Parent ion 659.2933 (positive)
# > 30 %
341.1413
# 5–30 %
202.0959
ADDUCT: [2M+Na]+
NEUTRAL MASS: 318.1514
FORMULA: C16H22N4OS
PRECURSOR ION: C32H44N8NaO2S2+
SMILES: CCC(C)n1nc(NC(=O)N2CCc3sccc3C2)cc1C
NAME: N-[1-(butan-2-yl)-5-methyl-1H-pyrazol-3-yl]-4H,5H,6H,7H-thieno[3,2-c]pyridine-5-carboxamide
INSTRUMENT: Bruker timsTOF Pro 2
COLLISION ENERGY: 40 eV
CCS: 256.8
